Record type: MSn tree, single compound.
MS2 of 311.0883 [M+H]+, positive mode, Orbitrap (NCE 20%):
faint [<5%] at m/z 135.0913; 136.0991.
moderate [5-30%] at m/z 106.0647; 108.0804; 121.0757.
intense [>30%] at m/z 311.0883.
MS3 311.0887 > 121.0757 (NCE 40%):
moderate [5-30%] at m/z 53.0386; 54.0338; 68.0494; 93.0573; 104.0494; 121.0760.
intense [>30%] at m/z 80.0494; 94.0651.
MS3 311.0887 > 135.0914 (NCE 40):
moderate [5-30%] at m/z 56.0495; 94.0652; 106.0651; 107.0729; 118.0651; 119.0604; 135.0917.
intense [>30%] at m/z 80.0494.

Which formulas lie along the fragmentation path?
C14H19N2O2S2+ -(C7H10O2S2)-> C7H9N2+
C14H19N2O2S2+ -(C6H8O2S2)-> C8H11N2+
{"formula": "C14H18N2O2S2", "smiles": "Cc1cc(S(=O)(=O)N(C)C(C)c2cccnc2)sc1C"}
